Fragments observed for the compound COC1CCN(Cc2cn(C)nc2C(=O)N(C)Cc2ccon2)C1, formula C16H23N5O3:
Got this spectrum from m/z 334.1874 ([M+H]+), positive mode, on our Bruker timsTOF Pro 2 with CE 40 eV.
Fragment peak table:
+++ > 30 % | 123.056 [C6H7N2O+]
++ 5–30 % | 162.067 [C8H8N3O+] 190.062 [C9H8N3O2+] 233.104 [C11H13N4O2+]
+ ≤ 5 % | 95.061 [C5H7N2+] 134.072 [C7H8N3+] 135.057 [C7H7N2O+] 148.088 [C8H10N3+]
